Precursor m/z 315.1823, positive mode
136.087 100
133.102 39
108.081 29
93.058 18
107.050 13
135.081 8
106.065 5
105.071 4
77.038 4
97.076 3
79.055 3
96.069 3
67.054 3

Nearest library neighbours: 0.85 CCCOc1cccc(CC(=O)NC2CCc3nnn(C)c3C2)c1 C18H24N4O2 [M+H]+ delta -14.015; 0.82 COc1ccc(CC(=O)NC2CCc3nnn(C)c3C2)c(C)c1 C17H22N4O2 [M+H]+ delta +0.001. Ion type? [M+H]+. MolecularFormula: C17H22N4O2. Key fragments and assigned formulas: 136.087 C7H10N3+; 108.081 C7H10N+; 93.058 C6H7N+. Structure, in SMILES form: CCOc1ccc(CC(=O)NC2CCc3nnn(C)c3C2)cc1. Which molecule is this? 2-(4-ethoxyphenyl)-N-(1-methyl-4,5,6,7-tetrahydro-1H-1,2,3-benzotriazol-6-yl)acetamide. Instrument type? Bruker timsTOF Pro 2. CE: 40 eV. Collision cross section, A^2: 175.7.
